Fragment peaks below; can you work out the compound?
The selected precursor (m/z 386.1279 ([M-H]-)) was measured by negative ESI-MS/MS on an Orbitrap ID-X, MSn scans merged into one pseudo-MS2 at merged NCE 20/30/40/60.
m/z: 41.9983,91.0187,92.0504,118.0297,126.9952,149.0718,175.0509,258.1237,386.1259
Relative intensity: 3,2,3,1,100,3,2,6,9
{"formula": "C20H22ClN3O3", "smiles": "N(C)C(=O)c1cccc(NC(=O)N2CCC(Oc3ccccc3Cl)CC2)c1"}
